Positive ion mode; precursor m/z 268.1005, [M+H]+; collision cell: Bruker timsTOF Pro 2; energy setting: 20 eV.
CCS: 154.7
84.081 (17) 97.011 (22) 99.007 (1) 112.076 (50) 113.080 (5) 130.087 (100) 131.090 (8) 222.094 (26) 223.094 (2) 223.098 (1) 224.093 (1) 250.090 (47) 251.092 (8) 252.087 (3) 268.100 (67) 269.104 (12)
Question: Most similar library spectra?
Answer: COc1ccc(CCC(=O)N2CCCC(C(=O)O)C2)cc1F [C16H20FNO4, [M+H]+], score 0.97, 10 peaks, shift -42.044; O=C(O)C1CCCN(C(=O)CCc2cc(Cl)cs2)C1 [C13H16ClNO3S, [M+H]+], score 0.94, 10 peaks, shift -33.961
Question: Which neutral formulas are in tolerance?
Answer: C13H17NO3S (+1.2 ppm), C13H15ClFN3 (-2.4 ppm), C7H18N5O2PS (+5.0 ppm); 17 CHNOPSFCl formulas within 10 ppm
Question: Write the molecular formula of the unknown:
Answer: C13H17NO3S
Question: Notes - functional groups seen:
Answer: carboxylic acid; amide; piperidine; thiophene
Question: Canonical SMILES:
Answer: c1csc(CCC(=O)N2CCCC(C(=O)O)C2)c1
